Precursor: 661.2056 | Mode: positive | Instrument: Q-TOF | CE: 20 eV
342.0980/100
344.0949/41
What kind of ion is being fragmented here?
[2M+Na]+
Anyone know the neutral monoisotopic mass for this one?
319.1088
Neutral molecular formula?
C16H18ClN3O2
